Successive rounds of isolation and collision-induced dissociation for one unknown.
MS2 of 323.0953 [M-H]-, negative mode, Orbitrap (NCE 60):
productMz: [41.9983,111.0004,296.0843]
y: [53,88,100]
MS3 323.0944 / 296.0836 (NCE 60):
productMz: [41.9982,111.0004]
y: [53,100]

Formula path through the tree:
C19H16ClN2O-, minus CHN gives C18H15ClNO-
Q: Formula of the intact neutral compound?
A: C19H17ClN2O
Q: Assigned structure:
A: N(C(=O)c1ccc(Cl)cc1)c1ccc(C2(C#N)CCCC2)cc1
Q: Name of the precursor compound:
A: 4-chloro-N-[4-(1-cyanocyclopentyl)phenyl]benzamide
